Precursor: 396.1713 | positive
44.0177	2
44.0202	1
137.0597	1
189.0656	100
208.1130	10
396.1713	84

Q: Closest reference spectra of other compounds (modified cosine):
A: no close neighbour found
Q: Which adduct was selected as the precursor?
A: [M+H]+
Q: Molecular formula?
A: C22H22FN3O3
Q: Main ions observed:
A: 208.1130 C12H15FNO+, 189.0656 C10H9N2O2+
Q: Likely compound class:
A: Organooxygen compounds / Carbonyl compounds
Q: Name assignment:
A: Ketanserin
Q: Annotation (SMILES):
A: O=c1[nH]c2ccccc2c(=O)n1CCN1CCC(C(=O)c2ccc(F)cc2)CC1
Q: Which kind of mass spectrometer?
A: Orbitrap ID-X
Q: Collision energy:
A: 20% (normalized)
